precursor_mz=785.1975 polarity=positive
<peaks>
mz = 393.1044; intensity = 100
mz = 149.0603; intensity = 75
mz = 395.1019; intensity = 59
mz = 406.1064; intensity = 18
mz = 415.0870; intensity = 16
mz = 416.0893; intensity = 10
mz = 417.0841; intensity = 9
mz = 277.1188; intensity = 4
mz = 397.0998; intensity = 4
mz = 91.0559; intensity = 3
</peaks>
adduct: [2M+H]+
formula: C19H21ClN2O3S
smiles: COc1cc(C(=O)N2CCC(C)(NC(=O)c3cc(Cl)cs3)C2)ccc1C
instrument: Bruker timsTOF Pro 2
collision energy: 20/40/60 eV combined
ccs: 267.3
